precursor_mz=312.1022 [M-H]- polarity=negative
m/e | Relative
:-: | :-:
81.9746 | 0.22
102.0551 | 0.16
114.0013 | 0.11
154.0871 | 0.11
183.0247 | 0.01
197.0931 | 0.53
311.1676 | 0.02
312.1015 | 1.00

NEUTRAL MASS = 313.1096
CANDIDATE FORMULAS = C13H19N3O4S (-0.5 ppm), C12H21ClFNO5 (+0.8 ppm), C13H19F4NOS (-9.2 ppm); 47 CHNOPSFCl formulas within 10 ppm
FORMULA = C13H19N3O4S
FRAGMENTS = 197.0931 C9H13N2O3-, 154.0871 C8H12NO2-, 114.0013 C4H4NOS-, 102.0551 C4H8NO2-, 81.9746 C3NS-
GROUPS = carboxylic acid, amide, methoxy, tertiary amine
SMILES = CCN(CC(=O)O)C1CC(NC(=O)c2cc(OC)ns2)C1
INSTRUMENT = Bruker timsTOF Pro 2
COLLISION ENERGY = stepped 20/40/60 eV
CCS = 193.9
